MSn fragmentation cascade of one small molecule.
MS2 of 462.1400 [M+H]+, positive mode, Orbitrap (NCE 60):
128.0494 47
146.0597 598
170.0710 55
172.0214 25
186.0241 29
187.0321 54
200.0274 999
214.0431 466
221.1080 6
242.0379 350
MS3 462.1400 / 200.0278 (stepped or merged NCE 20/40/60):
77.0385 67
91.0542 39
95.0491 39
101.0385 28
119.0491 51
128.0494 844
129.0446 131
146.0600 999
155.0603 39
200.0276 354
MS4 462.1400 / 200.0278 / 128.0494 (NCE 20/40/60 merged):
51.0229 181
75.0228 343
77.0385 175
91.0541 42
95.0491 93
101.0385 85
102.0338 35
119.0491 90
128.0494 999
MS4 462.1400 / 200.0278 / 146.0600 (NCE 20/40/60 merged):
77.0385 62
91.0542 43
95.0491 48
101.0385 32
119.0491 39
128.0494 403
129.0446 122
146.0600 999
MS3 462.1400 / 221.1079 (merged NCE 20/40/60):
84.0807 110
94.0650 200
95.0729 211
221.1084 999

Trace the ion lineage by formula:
C24H21FN5O2S+, minus C14H15FN2O2 gives C10H6N3S+, minus CN2S gives C9H6N+
Formula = C24H20FN5O2S
Smiles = O=C(CSc1nnc2ccc3ccccc3n12)N1CCC(c2noc3ccc(F)cc23)CC1
